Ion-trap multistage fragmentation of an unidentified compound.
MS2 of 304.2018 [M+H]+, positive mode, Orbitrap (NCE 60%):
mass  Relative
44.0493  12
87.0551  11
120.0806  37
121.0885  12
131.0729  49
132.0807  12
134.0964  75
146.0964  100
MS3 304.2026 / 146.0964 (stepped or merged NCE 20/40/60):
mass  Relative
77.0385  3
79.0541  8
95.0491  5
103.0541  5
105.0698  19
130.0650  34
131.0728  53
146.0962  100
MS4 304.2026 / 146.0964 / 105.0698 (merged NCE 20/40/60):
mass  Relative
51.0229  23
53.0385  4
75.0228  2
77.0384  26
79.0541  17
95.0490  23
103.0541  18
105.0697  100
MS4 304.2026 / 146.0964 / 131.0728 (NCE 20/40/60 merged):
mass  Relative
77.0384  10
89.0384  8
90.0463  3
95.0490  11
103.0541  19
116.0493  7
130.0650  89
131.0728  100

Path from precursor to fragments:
C17H26N3O2+, minus C7H14N2O2 gives C10H12N+, minus C2H3N gives C8H9+
C17H26N3O2+, minus C7H14N2O2 gives C10H12N+, minus CH3 gives C9H9N+
Formula: C17H25N3O2
Name: 1-methyl-N-[(1r,4r)-4-hydroxycyclohexyl]-2,3,4,5-tetrahydro-1H-1,4-benzodiazepine-4-carboxamide
Smiles: CN1CCN(C(=O)NC2CCC(O)CC2)Cc2ccccc21
